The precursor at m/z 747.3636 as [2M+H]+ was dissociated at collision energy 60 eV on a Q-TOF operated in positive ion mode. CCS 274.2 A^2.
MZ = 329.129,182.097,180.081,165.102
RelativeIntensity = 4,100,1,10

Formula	C23H23N3O2
Fragments	329.129 C21H17N2O2+, 182.097 C13H12N+, 165.102 C9H13N2O+
Smiles	c1ccccc1-c1ccccc1NCC(=O)Nc1cccc(C(=O)NCC)c1
Name	3-[2-({[1,1'-biphenyl]-2-yl}amino)acetamido]-N-ethylbenzamide
